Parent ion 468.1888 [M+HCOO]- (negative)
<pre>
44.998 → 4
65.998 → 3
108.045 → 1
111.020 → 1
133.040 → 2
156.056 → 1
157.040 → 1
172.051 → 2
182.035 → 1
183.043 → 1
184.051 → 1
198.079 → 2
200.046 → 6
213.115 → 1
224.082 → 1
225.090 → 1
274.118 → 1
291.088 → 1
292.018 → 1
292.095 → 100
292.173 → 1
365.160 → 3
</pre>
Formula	C22H25N5O4
Smiles	CNC(=O)Nc1cc(Oc2cncc(C)c2)c(-c2ccc(OCC(C)(C)O)nc2)cn1
Instrument	Orbitrap ID-X
Collision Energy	60% (normalized)
